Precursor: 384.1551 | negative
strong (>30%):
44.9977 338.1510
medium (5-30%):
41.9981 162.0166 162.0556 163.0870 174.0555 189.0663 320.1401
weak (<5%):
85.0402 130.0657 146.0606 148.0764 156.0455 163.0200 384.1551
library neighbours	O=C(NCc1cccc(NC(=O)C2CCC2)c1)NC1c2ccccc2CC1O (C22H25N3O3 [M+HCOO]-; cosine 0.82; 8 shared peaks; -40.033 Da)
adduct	[M+HCOO]-
formula	C19H21N3O3
rdbe	11
smiles	c1(C(=O)NCCNC(=O)NC2c3ccccc3CC2O)ccccc1
instrument	Orbitrap ID-X
collision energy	stepped or merged NCE 15/20/60
